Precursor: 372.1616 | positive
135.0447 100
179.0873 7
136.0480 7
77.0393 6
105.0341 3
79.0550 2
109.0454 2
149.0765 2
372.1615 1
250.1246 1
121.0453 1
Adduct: [M+H]+
Neutral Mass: 371.1533
Formula: C21H22FNO4
Fragments: 179.0873 C11H12FO+
Diagnostic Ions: 109.0454 = fluorobenzyl
Smiles: CN(Cc1ccc2c(c1)OCO2)C(=O)C1(c2ccc(F)cc2)CCOCC1
Name: N-[(1,3-dioxaindan-5-yl)methyl]-4-(4-fluorophenyl)-N-methyloxane-4-carboxamide
Instrument: Bruker timsTOF Pro 2
Collision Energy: 20/40/60 eV combined
Ccs: 183.6
